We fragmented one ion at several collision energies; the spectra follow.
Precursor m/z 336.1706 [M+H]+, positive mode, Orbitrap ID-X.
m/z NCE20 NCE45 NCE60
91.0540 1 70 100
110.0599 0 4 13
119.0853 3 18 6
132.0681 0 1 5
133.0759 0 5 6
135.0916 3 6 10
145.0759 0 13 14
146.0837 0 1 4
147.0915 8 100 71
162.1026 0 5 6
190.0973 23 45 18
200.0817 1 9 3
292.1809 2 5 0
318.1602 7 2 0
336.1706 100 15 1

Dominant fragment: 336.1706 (C20H22N3O2+) at low energy, 91.0540 (C7H7+) at high energy.
Major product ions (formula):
190.0973 C10H12N3O+, 147.0915 C9H11N2+, 145.0759 C9H9N2+, 119.0853 C9H11+, 91.0540 C7H7+
Which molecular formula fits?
C20H21N3O2
Inferred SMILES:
c1cccc(C(CC)C(=O)Nc2c(C)nc3ccc(C)cn3c2=O)c1
